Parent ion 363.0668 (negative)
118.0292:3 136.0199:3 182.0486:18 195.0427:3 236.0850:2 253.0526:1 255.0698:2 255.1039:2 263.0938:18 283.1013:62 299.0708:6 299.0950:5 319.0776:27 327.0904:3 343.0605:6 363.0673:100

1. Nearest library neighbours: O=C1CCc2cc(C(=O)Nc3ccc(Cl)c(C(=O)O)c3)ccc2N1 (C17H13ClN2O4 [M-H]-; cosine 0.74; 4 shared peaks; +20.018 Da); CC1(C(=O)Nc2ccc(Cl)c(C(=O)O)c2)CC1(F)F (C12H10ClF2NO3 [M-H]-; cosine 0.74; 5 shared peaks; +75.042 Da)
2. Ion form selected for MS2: [M-H]-
3. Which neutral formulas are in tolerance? C16H14ClFN4O3 (+0.6 ppm), C11H23Cl2FN4S2 (+4.3 ppm), C19H12F4O3 (+5.0 ppm), C8H19Cl2FN8OS (-6.3 ppm), C11H16F4N2O5S (+6.8 ppm); 145 CHNOPSFCl formulas within 10 ppm
4. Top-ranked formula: C16H14ClFN4O3
5. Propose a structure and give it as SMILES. O=C(O)c1ccc(F)c(NC(=O)c2nc(N3CCCC3)ncc2Cl)c1
6. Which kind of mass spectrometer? Bruker timsTOF Pro 2
7. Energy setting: 20/40/60 eV combined
8. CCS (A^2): 251.2
